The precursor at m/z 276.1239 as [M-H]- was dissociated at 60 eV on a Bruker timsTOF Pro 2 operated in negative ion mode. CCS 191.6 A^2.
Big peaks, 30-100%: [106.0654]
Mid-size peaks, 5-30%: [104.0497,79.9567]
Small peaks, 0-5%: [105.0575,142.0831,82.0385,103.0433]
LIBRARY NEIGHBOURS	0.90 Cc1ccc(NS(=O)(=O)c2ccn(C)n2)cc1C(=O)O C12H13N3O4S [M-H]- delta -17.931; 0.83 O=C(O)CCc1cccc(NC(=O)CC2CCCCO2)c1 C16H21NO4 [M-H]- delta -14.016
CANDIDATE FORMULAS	C15H19NO4 (-0.8 ppm), C10H20ClN5O2 (+2.3 ppm), C16H20FNS (+4.1 ppm), C12H20FNO5 (-5.0 ppm), C16H15N5 (-5.7 ppm); 16 CHNOPSFCl formulas within 10 ppm
FORMULA	C15H19NO4
FRAGMENTS	106.0654 C7H8N-; 104.0497 C7H6N-
GROUPS	carboxylic acid; amide; benzene ring
NAME	5-[2-(cyclopentyloxy)acetamido]-2-methylbenzoic acid
SMILES	Cc1ccc(NC(=O)COC2CCCC2)cc1C(=O)O
